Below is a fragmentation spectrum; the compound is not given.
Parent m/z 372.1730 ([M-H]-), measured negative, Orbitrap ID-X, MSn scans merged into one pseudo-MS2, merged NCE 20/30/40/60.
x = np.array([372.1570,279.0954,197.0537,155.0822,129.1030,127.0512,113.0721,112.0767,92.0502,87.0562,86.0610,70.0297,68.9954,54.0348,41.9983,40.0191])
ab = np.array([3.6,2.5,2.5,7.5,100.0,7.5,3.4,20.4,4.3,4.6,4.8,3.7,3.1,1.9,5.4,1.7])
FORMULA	C20H24FN3O3
SMILES	CCCNC(=O)C(C)NC(=O)NCc1cccc(Oc2ccccc2F)c1
NAME	2-[({[3-(2-fluorophenoxy)phenyl]methyl}carbamoyl)amino]-N-propylpropanamide
